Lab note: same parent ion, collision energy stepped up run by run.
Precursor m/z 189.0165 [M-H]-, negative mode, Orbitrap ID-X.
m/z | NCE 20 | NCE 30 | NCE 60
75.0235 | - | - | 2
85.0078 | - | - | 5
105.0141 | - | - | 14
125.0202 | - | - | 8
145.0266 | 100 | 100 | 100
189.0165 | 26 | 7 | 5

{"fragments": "145.0266 C7H4F3-; 105.0141 C7H2F-", "formula": "C8H5F3O2", "smiles": "O=C(O)c1ccc(C(F)(F)F)cc1", "name": "4-(Trifluoromethyl)benzoic acid"}
